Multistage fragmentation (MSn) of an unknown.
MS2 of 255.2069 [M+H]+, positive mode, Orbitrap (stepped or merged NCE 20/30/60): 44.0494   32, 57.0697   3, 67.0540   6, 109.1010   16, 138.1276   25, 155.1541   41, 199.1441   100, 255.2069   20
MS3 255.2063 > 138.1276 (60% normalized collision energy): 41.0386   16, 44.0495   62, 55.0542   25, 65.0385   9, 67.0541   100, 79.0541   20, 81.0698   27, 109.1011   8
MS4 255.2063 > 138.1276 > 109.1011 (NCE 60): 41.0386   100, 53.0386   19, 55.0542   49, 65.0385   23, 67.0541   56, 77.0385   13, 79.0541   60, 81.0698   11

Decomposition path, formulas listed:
C14H27N2O2+ -(C5H11NO2)-> C9H16N+ -(CH3N)-> C8H13+
{"formula": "C14H26N2O2", "smiles": "C1CC2(CCCC2NC(=O)OC(C)(C)C)CCN1"}
